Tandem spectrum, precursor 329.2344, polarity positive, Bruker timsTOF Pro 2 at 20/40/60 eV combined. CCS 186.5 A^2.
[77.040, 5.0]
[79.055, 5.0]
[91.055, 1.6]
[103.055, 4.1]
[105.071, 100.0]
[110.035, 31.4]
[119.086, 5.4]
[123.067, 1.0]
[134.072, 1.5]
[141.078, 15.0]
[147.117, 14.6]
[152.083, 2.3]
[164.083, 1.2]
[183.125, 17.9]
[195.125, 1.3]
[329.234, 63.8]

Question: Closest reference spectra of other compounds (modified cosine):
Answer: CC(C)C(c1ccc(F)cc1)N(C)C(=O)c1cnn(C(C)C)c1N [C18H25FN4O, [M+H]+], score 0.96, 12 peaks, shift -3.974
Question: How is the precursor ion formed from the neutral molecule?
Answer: [M+H]+
Question: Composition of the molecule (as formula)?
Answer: C19H28N4O
Question: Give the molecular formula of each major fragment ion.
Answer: 183.125 C8H15N4O+, 147.117 C11H15+, 141.078 C5H9N4O+, 119.086 C9H11+, 110.035 C4H4N3O+, 105.071 C8H9+, 79.055 C6H7+, 77.040 C6H5+
Question: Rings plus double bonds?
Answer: 8
Question: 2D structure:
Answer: Cc1ccccc1C(C(C)C)N(C)C(=O)c1cnn(C(C)C)c1N
